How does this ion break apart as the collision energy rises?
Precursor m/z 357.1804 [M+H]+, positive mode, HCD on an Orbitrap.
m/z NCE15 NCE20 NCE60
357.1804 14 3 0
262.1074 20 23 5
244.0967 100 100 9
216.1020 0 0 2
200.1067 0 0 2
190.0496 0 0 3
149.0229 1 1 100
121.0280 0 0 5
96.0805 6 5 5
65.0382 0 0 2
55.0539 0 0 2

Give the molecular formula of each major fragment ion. 244.0967 C14H14NO3+
Formula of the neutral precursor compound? C20H24N2O4
What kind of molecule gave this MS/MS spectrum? Benzenoids > Benzene and substituted derivatives > Benzoic acids and derivatives
SMILES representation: O=C1CCCCCN1C(=O)c1cccc(C(=O)N2CCCCCC2=O)c1
